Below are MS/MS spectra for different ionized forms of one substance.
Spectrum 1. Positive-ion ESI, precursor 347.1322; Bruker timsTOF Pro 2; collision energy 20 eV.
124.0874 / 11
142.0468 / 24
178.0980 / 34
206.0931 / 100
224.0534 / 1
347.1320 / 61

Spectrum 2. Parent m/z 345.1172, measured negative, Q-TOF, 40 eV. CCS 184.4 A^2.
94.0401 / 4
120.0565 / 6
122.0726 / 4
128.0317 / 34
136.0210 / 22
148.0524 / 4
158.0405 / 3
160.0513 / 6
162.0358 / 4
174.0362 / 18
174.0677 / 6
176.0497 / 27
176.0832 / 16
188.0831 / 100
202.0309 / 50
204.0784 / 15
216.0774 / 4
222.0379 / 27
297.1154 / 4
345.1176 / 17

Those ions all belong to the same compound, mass 346.1249 from 347.1322 as [M+H]+; 346.1245 from 345.1172 as [M-H]-.
{"formula": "C17H16F2N4O2", "fragments": "from the [M-H]- precursor, 222.0379 C11H6F2NO2-, 202.0309 C11H5FNO2-, 188.0831 C10H10N3O-, 174.0362 C10H5FNO-, 128.0317 C6H4F2N-", "smiles": "O=C1CC(C(=O)N2CCCc3n[nH]cc32)CN1c1ccc(F)cc1F"}
